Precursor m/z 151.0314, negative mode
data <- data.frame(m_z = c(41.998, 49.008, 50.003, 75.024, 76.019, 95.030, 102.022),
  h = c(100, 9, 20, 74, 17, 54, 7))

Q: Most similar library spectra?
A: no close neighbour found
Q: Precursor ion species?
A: [M-H]-
Q: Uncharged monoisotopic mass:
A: 152.0386
Q: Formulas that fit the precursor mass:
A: C7H5FN2O (+0.6 ppm), C9H9Cl (-4.0 ppm)
Q: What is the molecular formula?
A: C7H5FN2O
Q: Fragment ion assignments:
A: 41.998 CNO-
Q: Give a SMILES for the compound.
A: O=c1[nH][nH]c2cc(F)ccc12
Q: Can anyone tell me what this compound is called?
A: 6-Fluoro-1H-indazol-3(2H)-one
Q: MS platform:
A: Orbitrap ID-X
Q: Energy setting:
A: NCE 60
